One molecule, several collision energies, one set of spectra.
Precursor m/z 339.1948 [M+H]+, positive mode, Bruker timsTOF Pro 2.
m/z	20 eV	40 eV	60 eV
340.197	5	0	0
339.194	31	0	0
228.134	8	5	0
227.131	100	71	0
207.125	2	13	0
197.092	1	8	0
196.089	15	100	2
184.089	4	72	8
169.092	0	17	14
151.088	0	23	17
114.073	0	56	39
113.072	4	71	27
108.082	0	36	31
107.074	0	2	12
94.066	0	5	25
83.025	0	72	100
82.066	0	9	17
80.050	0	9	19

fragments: 227.131 C10H16FN4O+, 196.089 C9H11FN3O+, 184.089 C8H11FN3O+, 114.073 C6H9FN+, 113.072 C5H9N2O+, 82.066 C5H8N+
formula: C15H23FN6O2
smiles: n1nc(N2CC(F)CC2CN(C)Cc2noc(CCC)n2)oc1C
